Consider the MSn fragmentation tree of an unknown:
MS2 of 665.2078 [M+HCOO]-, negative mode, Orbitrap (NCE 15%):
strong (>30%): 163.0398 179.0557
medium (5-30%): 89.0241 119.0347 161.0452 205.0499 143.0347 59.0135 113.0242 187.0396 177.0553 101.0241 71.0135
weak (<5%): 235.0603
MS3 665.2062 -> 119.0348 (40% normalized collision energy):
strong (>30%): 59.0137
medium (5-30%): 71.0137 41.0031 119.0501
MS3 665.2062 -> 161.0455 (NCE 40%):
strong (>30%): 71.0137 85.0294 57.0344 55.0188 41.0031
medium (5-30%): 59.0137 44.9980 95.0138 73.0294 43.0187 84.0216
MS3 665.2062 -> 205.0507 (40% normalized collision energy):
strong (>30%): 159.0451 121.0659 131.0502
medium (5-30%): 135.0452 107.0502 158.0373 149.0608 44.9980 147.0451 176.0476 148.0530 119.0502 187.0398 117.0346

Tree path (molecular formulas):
C31H37O16- -(C27H30O12)-> C4H7O4-
C31H37O16- -(C25H28O11)-> C6H9O5-
C31H37O16- -(C20H28O12)-> C11H9O4-
- So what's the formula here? C30H36O14
- Candidate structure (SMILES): CC1=CC(=O)C2(OC3OC(C)C(O)C(O)C3OC(=O)C=Cc3ccccc3)C=COC(OC3OC(CO)C(O)C(O)C3O)C12
